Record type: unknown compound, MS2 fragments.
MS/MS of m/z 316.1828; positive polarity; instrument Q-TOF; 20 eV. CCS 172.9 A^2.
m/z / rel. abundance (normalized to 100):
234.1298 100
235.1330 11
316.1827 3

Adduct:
[M+H]+
State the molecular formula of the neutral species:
C18H22FN3O
Q: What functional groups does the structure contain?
amide, benzene ring, piperidine, pyrazole, aryl fluoride
Give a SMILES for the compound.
Cc1cnn(CC2CCCCN2C(=O)Cc2cccc(F)c2)c1
Name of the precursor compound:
2-(3-fluorophenyl)-1-{2-[(4-methyl-1H-pyrazol-1-yl)methyl]piperidin-1-yl}ethan-1-one
